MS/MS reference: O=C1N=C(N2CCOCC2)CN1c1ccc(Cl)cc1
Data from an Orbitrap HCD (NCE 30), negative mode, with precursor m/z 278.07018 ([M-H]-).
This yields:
≤ 5 %: 43.01873 164.99824 193.01660 205.05341
5–30 %: 208.00412 234.04306 235.06357 248.05875
> 30 %: 41.99830 209.01172 278.06903
